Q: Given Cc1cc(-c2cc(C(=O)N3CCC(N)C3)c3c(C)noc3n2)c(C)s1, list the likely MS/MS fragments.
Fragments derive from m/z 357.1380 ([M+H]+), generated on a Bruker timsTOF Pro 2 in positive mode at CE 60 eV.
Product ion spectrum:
# m/z (Th)	rel. int.
105.0449	46
130.0403	49
133.0404	32
161.0356	63
174.0377	35
176.0478	42
186.0364	100
188.0502	36
202.0320	34
212.0405	36
226.0511	34
286.0645	36
CCS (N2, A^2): 187.8
